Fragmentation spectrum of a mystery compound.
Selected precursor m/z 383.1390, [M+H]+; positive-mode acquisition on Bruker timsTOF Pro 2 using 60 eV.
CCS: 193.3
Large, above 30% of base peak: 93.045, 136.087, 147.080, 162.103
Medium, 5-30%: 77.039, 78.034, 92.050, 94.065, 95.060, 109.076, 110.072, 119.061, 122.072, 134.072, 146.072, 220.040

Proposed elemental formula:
C19H19ClN6O
In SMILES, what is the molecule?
Cc1ccnc(N2CCN(c3cnn(-c4ccccc4)c(=O)c3Cl)CC2)n1
Name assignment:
4-chloro-5-[4-(4-methylpyrimidin-2-yl)piperazin-1-yl]-2-phenyl-2,3-dihydropyridazin-3-one
